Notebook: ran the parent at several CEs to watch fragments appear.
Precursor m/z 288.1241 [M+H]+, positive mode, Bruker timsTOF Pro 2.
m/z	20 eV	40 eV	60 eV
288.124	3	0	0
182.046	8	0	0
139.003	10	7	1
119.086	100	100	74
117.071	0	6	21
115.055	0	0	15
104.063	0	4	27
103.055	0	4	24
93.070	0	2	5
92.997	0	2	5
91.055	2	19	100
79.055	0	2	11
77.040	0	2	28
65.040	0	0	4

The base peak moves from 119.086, C9H11+, at the lowest energy to 91.055, C7H7+, at the highest.
1. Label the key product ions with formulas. 119.086 C9H11+, 117.071 C9H9+, 115.055 C9H7+, 104.063 C8H8+, 103.055 C8H7+, 91.055 C7H7+, 77.040 C6H5+
2. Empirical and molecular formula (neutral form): C16H17NO4
3. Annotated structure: Cc1ccc(C)c(CN(C)C(=O)c2cc(C(=O)O)co2)c1
